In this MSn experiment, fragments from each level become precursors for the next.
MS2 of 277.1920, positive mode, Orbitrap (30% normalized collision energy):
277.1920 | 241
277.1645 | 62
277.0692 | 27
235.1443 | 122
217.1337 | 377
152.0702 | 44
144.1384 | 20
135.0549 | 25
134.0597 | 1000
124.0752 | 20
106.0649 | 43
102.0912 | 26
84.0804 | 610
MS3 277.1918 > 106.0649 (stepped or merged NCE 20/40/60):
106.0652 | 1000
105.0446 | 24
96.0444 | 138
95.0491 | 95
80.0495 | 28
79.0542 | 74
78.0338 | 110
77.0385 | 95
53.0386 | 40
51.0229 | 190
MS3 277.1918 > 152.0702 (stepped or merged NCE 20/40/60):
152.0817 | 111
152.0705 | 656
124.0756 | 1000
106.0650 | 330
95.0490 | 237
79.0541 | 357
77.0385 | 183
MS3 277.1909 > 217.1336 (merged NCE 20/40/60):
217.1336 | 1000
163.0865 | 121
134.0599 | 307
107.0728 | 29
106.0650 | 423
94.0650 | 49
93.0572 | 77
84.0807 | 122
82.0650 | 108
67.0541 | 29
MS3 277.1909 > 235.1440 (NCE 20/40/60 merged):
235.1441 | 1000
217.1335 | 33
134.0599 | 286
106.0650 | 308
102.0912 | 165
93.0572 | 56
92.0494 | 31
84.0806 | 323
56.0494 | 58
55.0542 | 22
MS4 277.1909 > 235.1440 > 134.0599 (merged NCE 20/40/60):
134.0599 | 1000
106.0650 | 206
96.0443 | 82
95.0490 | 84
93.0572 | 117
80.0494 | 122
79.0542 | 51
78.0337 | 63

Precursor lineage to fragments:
C16H25N2O2+ -(C9H17NO2)-> C7H8N+
C16H25N2O2+ -(C8H15N)-> C8H10NO2+
C16H25N2O2+ -(C3H8O)-> C13H17N2O+
C16H25N2O2+ -(C3H6)-> C13H19N2O2+ -(C5H11NO)-> C8H8NO+
1. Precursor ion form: [M+H]+
2. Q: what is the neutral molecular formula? C16H24N2O2
3. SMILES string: CC(C)OC1CCN(C(=O)CCc2cccnc2)CC1
